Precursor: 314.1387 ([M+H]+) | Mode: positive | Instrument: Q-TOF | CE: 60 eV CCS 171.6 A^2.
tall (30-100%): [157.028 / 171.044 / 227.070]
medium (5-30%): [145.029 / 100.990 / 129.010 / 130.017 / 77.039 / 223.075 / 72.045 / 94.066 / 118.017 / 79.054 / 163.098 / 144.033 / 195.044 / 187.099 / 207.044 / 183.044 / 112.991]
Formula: C13H20ClN5O2
Fragments: 227.070 C9H12ClN4O+; 223.075 C10H12ClN4+; 130.017 C4H5ClN3+
Smiles: CN(C)C(=O)CC1(O)CCCN(c2ncnc(N)c2Cl)C1
Name: 2-[1-(6-amino-5-chloropyrimidin-4-yl)-3-hydroxypiperidin-3-yl]-N,N-dimethylacetamide
